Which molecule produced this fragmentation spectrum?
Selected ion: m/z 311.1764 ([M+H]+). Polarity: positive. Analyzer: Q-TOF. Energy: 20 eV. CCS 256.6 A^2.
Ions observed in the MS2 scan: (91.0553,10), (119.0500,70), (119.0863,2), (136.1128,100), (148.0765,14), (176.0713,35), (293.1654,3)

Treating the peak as [M+H]+ leaves a neutral of 311.1764 - 1.0073 = 310.1691 Da.
Elemental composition C19H22N2O2 (+3.2 ppm, RDBE 10), picked from 26 formulas within 10 ppm.
Observed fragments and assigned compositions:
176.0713 C10H10NO2+, loss of C9H13N
148.0765 C9H10NO+, loss of C10H13NO
136.1128 C9H14N+, loss of C10H9NO2
119.0500 C8H7O+, loss of C11H16N2O
91.0553 C7H7+, loss of C12H16N2O2; benzyl/tropylium
Fragment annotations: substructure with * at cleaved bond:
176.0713 *C(=O)CNC(=O)c1ccc(C)cc1
148.0765 *CNC(=O)c1ccc(C)cc1
136.1128 *NCCCc1ccccc1
119.0500 *C(=O)c1ccc(C)cc1
Hit: 2-[(4-methylphenyl)formamido]-N-(3-phenylpropyl)acetamide, C19H22N2O2, N(CCCc1ccccc1)C(=O)CNC(=O)c1ccc(C)cc1
